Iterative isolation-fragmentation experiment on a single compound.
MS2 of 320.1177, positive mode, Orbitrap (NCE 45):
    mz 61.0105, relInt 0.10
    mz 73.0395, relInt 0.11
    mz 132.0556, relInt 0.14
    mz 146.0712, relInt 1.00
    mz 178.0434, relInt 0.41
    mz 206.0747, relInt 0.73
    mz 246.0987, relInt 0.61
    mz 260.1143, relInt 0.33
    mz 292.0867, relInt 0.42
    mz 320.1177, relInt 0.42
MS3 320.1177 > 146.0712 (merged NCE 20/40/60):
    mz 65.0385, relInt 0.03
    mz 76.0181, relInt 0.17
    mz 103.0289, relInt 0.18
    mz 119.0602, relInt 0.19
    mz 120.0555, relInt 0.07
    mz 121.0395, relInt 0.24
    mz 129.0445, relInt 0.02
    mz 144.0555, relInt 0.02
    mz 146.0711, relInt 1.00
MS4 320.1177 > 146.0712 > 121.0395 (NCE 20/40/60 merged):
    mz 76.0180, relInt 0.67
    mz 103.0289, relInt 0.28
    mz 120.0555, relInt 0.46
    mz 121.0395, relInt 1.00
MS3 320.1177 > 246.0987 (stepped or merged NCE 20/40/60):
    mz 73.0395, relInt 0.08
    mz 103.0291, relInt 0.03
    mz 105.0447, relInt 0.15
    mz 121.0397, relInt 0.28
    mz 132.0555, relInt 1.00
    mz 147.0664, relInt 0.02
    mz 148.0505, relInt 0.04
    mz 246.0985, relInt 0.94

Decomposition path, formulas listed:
C14H18N5O2S+ -(C3H6S)-> C11H12N5O2+
{"adduct": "[M+H]+", "formula": "C14H17N5O2S", "smiles": "CC(=O)NCc1nc(-c2ccc(N3CCSCC3)nc2)no1", "name": "N-({3-[6-(THIOMORPHOLIN-4-YL)PYRIDIN-3-YL]-1,2,4-OXADIAZOL-5-YL}METHYL)ACETAMIDE"}
